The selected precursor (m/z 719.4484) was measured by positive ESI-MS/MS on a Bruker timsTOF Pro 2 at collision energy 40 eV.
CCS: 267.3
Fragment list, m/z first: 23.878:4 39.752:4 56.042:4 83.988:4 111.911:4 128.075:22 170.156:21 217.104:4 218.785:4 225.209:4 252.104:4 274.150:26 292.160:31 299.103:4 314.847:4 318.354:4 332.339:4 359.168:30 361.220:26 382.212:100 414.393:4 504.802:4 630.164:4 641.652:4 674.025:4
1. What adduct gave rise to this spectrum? [2M+H]+
2. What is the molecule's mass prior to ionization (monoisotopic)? 359.2209
3. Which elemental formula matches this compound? C20H29N3O3
4. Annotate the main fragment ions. 170.156 C10H20NO+
5. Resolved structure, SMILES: NC(=O)c1cccc(CCNC(=O)N2CCC(OC3CCCC3)CC2)c1
